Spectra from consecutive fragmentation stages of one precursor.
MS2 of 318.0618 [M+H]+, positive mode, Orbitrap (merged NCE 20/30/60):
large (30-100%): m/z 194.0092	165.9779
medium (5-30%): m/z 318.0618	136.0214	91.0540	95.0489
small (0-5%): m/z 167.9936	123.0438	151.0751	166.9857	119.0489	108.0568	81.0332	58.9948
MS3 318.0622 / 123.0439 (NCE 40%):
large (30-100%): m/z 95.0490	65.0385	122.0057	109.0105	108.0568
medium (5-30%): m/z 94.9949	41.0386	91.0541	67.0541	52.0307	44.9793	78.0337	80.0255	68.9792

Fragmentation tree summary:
C16H16NO2S2+, minus C9H9NS2 gives C7H7O2+
Formula	C16H15NO2S2
Smiles	COc1ccc(OCCSc2nc3ccccc3s2)cc1
Name	2-{[2-(4-methoxyphenoxy)ethyl]sulfanyl}-1,3-benzothiazole
